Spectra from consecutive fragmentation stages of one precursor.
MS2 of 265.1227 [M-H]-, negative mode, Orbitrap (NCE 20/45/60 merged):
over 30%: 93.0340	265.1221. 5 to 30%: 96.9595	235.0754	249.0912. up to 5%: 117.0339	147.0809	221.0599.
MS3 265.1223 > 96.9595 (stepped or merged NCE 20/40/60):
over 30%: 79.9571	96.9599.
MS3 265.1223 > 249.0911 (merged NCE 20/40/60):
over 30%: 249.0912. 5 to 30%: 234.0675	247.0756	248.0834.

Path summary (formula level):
C18H17O2- -(CH4)-> C17H13O2-
Q: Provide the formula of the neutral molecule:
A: C18H18O2
Q: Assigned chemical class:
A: Phenylpropanoids and polyketides / Stilbenes
Q: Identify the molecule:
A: dienestrol
Q: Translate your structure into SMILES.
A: CC=C(C(=CC)c1ccc(O)cc1)c1ccc(O)cc1
